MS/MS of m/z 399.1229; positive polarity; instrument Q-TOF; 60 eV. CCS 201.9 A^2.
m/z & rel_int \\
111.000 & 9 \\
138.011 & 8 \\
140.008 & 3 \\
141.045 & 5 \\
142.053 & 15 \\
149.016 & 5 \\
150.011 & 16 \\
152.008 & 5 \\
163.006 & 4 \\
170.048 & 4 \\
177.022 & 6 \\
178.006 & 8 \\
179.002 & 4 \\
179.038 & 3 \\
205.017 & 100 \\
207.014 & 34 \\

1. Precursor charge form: [M+H]+
2. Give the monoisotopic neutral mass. 398.1146
3. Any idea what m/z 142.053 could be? C9H6N2+
4. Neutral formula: C20H19ClN4O3
5. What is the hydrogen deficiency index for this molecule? 13
6. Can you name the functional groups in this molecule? amide, benzene ring, pyrazole, aryl chloride
7. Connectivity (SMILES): CCNC(=O)COc1cccc(NC(=O)c2cnn(-c3cccc(Cl)c3)c2)c1
